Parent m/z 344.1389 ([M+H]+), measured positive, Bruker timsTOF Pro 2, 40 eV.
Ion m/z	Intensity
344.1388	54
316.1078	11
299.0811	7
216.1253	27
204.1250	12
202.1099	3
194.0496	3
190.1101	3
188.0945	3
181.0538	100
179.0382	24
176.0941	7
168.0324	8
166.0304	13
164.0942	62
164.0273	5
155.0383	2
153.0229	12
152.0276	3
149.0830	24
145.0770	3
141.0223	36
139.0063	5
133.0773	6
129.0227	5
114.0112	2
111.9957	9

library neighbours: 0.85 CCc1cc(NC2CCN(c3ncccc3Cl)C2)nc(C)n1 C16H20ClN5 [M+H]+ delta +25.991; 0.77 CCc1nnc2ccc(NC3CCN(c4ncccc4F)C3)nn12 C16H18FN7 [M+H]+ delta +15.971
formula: C16H18ClN7
precursor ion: C16H19ClN7+
fragments: 181.0538 C9H10ClN2+, 179.0382 C9H8ClN2+, 166.0304 C8H7ClN2+, 149.0830 C7H9N4+, 141.0223 C6H6ClN2+
smiles: CCc1nnc2ccc(NC3CCN(c4ncccc4Cl)C3)nn12
